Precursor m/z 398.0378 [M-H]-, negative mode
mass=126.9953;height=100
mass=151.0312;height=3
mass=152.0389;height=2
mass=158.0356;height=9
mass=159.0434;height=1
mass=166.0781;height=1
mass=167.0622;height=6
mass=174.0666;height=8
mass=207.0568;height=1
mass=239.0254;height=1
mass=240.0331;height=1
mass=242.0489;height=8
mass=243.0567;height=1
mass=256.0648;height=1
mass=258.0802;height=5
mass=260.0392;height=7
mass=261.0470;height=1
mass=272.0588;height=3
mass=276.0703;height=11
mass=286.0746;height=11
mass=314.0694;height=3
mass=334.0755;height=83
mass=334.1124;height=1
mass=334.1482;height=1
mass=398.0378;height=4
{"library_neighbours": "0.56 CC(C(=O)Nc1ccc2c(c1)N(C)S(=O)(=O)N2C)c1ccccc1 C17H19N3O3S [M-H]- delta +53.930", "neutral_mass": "399.0456", "formula": "C16H15ClFN3O4S", "precursor_ion": "C16H14ClFN3O4S-", "neutral_losses": "O2S (sulfur dioxide) to 334.0755", "groups": "amide, aniline nitrogen, sulfonamide, benzene ring, aryl fluoride, aryl chloride", "smiles": "CN1c2cc(F)c(NC(=O)COc3ccc(Cl)cc3)cc2N(C)S1(=O)=O", "instrument": "Orbitrap ID-X, MSn scans merged into one pseudo-MS2", "collision_energy": "stepped or merged NCE 15/20/40/60"}
